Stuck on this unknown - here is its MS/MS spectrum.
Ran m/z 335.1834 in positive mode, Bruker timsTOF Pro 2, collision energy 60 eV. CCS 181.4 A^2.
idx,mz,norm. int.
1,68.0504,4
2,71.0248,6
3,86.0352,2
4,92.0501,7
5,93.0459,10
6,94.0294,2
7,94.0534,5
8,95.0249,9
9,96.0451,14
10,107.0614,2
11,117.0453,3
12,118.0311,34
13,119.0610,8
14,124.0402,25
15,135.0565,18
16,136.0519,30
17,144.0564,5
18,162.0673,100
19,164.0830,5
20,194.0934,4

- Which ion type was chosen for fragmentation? [M+H]+
- What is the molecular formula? C15H22N6O3
- Degree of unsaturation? 8
- Connectivity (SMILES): CCOc1cc(N2CC(OC)CC2c2n[nH]c(=O)n2CC)ncn1
